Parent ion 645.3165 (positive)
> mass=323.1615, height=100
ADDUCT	[2M+H]+
FORMULA	C17H18N6O
FRAGMENTS	323.1615 C17H19N6O+
RDBE	12
INSTRUMENT	Bruker timsTOF Pro 2
COLLISION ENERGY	20 eV
CCS	258.6
